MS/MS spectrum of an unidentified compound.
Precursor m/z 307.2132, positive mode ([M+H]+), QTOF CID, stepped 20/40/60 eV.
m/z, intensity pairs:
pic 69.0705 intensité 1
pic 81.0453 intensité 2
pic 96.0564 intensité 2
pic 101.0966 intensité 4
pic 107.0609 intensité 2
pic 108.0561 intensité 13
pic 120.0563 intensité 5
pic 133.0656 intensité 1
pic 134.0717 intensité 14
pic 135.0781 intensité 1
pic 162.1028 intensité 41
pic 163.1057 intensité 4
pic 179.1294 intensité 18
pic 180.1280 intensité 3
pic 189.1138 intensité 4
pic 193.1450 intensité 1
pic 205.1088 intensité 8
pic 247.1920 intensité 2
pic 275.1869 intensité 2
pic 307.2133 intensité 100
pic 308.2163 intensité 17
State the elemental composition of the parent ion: C16H27N4O2+
What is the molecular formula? C16H26N4O2
Connectivity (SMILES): c1ccnnc1N1CCCC(NC(=O)C(OC)C(C)CC)C1
